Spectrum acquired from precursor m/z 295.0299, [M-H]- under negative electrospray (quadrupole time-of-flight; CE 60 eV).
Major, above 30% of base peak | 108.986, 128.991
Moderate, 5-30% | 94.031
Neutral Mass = 296.0364
Candidate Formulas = C7H13F4N2O2PS (+0.1 ppm), C13H10ClFN2O3 (+2.6 ppm), C9H8F4N4OS (+5.7 ppm), C16H9ClN2O2 (+6.5 ppm); 69 CHNOPSFCl formulas within 10 ppm
Formula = C13H10ClFN2O3
Fragments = 128.991 C6H3ClF-, 108.986 C6H2Cl-
Smiles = NC(=O)c1ccc(CNC(=O)c2ccc(Cl)c(F)c2)o1
